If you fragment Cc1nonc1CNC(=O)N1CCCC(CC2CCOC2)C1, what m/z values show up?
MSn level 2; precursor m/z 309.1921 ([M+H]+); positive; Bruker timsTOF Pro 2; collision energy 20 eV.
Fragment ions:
150.129   4.9, 168.139   57.0, 170.154   4.1, 178.123   8.4, 196.134   100.0,
309.192   19.5
CCS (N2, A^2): 168.6
